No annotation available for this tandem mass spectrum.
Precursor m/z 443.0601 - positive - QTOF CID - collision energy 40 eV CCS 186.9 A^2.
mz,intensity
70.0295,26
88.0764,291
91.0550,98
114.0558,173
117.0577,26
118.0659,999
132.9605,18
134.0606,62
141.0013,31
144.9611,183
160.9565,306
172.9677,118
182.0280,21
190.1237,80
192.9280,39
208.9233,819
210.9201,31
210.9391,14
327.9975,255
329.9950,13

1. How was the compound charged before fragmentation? [M+H]+
2. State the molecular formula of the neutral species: C19H20Cl2N2O4S
3. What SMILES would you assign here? c1cccc(CC(NS(=O)(=O)c2c(Cl)cccc2Cl)C(=O)N2CCOCC2)c1
